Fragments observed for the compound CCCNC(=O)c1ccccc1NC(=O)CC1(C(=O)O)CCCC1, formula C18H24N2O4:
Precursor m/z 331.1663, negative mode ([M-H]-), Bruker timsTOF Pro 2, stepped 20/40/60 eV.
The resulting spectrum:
92.050	716
153.056	52
177.103	999
227.118	30
228.103	49
269.165	124
313.155	707
331.166	196
